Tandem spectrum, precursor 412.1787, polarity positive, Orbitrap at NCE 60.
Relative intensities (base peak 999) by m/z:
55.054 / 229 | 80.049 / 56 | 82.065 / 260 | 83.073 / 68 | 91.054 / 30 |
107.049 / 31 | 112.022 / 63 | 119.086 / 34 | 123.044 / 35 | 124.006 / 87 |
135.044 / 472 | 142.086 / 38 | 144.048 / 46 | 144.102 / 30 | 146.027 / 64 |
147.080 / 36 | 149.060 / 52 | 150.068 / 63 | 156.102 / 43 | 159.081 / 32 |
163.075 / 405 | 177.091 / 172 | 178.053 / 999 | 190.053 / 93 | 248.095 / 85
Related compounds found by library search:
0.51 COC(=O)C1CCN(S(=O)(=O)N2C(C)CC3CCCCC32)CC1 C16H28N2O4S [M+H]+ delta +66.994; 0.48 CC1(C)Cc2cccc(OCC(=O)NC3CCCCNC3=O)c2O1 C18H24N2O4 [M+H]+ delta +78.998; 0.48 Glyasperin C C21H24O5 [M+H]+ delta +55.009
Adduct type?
[M+H]+
Theoretical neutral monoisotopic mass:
411.1716
Candidate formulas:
C18H31F2NO3S2 (+0.2 ppm), C20H29NO6S (-0.3 ppm), C10H27F2N7O6S (+0.6 ppm), C13H23F6N5O3 (+2.2 ppm), C15H24F3N5O5 (-3.7 ppm); 57 CHNOPSFCl formulas within 5 ppm
Best-fit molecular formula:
C20H29NO6S
Formula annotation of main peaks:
178.053 C6H12NO3S+, 163.075 C10H11O2+, 135.044 C8H7O2+, 82.065 C5H8N+, 55.054 C4H7+
Structure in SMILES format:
COC(=O)C1CCN(S(=O)(=O)CCCOc2cccc3c2OC(C)(C)C3)CC1
